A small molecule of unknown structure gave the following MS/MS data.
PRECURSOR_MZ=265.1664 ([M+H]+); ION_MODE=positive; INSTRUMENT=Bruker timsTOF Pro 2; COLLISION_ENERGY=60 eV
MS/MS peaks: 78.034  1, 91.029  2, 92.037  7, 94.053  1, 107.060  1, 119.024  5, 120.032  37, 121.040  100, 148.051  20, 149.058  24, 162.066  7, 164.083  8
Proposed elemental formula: C13H20N4O2. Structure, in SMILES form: COC1(C)CN(C(=O)Nc2ccc(N(C)C)nc2)C1. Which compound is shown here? N-[6-(dimethylamino)pyridin-3-yl]-3-methoxy-3-methylazetidine-1-carboxamide.
